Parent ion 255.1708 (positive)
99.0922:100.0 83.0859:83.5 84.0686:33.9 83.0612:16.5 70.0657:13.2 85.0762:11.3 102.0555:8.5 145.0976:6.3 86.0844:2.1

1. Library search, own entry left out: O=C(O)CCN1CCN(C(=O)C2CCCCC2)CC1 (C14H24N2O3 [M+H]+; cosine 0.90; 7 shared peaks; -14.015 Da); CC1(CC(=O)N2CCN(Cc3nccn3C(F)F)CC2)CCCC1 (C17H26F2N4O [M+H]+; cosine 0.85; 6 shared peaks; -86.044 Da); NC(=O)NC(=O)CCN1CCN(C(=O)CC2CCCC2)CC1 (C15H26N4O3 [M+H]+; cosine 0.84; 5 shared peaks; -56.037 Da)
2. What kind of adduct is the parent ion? [M+H]+
3. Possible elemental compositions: C13H22N2O3 (+1.9 ppm), C10H23FN2O4 (-2.6 ppm), C11H24F2N2S (+2.7 ppm), C11H19FN6 (-7.9 ppm), C13H22F4 (-8.8 ppm); 8 CHNOPSFCl formulas within 10 ppm
4. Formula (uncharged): C13H22N2O3
5. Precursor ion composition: C13H23N2O3+
6. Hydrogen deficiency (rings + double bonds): 4
7. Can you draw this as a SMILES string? O=C(O)CN1CCN(C(=O)C2CCCCC2)CC1
8. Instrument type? Bruker timsTOF Pro 2
9. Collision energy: 60 eV
10. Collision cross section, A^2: 166.1
